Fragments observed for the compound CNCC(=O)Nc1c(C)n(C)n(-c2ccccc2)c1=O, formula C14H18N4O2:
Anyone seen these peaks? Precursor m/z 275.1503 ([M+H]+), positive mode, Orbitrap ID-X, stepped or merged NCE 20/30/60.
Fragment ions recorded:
mz:
44.049 56.049 65.038 83.060 85.076 94.065 104.049 159.091 187.086 201.102 202.097 204.113 214.097 244.108 257.140 275.150
Int.:
29 63 3 8 4 7 4 7 7 5 4 100 79 8 9 31
